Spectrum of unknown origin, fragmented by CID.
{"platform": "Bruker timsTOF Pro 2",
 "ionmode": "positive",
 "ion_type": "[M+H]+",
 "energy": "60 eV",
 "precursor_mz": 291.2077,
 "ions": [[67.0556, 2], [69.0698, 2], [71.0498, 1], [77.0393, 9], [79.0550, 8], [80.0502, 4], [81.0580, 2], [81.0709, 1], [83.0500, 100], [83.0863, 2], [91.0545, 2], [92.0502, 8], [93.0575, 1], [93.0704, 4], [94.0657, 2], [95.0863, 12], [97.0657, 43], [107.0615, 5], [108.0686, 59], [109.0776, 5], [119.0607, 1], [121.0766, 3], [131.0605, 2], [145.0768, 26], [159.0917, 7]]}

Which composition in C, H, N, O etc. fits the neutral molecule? C17H26N2O2. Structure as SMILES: C1COCCC1C(C)C(=O)Nc1ccccc1NCCC.
